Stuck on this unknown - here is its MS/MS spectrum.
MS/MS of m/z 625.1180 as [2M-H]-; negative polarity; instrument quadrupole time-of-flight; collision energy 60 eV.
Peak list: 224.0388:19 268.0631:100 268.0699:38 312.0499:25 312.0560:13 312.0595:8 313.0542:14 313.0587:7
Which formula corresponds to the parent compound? C13H15NO6S. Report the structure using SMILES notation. O=C(O)C1CN(S(=O)(=O)c2cccc3c2OCC3)CCO1. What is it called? 4-(2,3-dihydro-1-benzofuran-7-sulfonyl)morpholine-2-carboxylic acid.
